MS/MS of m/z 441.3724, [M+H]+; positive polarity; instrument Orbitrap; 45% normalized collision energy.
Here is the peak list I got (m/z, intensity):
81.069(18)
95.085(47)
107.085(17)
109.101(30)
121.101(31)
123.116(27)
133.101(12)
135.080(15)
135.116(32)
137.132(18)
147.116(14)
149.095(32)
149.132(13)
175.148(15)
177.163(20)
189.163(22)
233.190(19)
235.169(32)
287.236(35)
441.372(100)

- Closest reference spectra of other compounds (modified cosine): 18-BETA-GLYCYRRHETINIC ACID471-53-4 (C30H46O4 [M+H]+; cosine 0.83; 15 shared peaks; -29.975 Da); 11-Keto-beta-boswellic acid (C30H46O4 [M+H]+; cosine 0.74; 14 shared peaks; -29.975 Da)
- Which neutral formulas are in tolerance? C30H48O2 (-0.7 ppm), C27H49FO3 (-3.3 ppm), C28H47F3 (+4.9 ppm); 8 CHNOPSFCl formulas within 5 ppm
- Chemical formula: C30H48O2
- What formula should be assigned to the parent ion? C30H49O2+
- NP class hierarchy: Terpenoids / Triterpenoids / Ursane and Taraxastane triterpenoids
- Functional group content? ketone; alcohol
- Proposed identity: neoilexonol
- Report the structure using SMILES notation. CC1CCC2(C)CCC3(C)C(=CC(=O)C4C5(C)CCC(O)C(C)(C)C5CCC43C)C2C1C
